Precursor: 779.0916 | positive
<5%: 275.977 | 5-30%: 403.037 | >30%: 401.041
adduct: [2M+Na]+
formula: C17H15FN2O3S2
instrument: Bruker timsTOF Pro 2
collision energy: 20/40/60 eV combined
ccs: 270.6
